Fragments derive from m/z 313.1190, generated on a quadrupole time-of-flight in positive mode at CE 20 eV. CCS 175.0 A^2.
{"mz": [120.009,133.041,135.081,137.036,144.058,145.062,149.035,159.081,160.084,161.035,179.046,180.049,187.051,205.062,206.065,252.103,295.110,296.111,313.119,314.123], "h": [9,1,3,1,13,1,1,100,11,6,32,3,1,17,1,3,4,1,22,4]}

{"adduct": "[M+H]+", "formula": "C17H16N2O4", "smiles": "COc1cccc(C2CC(O)CN2C(=O)c2ccc(C#N)o2)c1"}
